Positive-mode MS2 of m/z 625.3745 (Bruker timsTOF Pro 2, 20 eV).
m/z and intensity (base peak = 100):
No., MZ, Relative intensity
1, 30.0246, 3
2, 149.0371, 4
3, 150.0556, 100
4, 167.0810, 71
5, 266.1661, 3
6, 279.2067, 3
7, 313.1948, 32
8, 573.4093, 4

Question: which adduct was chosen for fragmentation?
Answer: [2M+H]+
Question: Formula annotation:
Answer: C19H24N2O2
Question: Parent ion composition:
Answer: C38H49N4O4+
Question: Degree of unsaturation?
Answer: 9
Question: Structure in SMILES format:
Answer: CCc1ccc(C(C)(C)NC(=O)Cn2ccc(C)cc2=O)cc1
